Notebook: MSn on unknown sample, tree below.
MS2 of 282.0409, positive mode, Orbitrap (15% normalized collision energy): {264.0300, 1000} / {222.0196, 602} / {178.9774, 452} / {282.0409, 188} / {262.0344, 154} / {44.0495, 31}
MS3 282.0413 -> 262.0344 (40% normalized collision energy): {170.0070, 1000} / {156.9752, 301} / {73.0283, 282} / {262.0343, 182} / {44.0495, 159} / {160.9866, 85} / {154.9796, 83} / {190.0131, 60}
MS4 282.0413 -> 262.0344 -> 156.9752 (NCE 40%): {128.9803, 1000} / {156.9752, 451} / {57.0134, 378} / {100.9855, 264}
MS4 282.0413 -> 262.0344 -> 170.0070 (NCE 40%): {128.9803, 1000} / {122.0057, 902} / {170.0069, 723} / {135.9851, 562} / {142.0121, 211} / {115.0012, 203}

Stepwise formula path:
C10H11F3NO3S+ -(FH)-> C10H10F2NO3S+ -(C3H5FO2)-> C7H5FNOS+
PRECURSOR_TYPE: [M+H]+
Q: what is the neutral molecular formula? C10H10F3NO3S
What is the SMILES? CN(CCC(=O)O)C(=O)c1ccsc1C(F)(F)F
